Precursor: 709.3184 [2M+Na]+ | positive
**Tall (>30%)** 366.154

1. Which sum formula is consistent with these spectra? C17H21N5O3
2. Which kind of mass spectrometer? Bruker timsTOF Pro 2
3. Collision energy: 20 eV
